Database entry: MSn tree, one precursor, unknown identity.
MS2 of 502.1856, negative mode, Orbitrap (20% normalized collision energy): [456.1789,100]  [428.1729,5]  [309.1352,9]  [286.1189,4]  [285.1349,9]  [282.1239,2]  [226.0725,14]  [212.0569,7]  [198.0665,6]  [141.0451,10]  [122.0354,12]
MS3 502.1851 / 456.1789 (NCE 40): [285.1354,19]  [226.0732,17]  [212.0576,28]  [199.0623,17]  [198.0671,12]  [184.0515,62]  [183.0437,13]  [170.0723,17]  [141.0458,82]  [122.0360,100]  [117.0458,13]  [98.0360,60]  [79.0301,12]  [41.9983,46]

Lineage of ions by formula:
C25H24N7O5-, minus CH2O2 gives C24H22N7O3-
adduct	[M+HCOO]-
formula	C24H23N7O3
smiles	O=C(Cn1cnc2c(nnn2-c2ccccc2)c1=O)NCc1ccccc1CN1CCCC1=O
